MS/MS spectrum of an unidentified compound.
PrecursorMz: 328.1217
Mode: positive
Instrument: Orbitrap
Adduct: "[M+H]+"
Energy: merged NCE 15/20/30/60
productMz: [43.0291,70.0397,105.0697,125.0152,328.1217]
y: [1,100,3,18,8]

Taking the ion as [M+H]+, the neutral mass is 328.1217 - 1.0073 = 327.1144 Da.
The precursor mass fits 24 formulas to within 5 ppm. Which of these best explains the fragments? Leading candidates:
C13H15F2N5O3 +0.4 ppm, 100%
C18H18ClN3O +1.8 ppm, 100%
C17H18N3O2P +2.3 ppm, 100%
C10H16F3N5O4 -3.1 ppm, 100%
Coverage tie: C18H18ClN3O and C13H15F2N5O3. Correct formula C18H18ClN3O, mass error +1.8 ppm, RDBE 11.
Which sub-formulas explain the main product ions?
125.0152 C7H6Cl+, loss of C11H13N3O; chlorobenzyl
105.0697 C8H9+, loss of C10H10ClN3O
70.0397 C2H4N3+, loss of C16H15ClO
For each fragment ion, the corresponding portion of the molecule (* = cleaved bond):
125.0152 *Cc1ccc(Cl)cc1
105.0697 *C(*)(C)c1ccccc1
70.0397 *n1cncn1
Taken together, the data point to Brassinazole (C18H18ClN3O; c1cccc(C(C)(O)C(Cc2ccc(Cl)cc2)n2cncn2)c1).
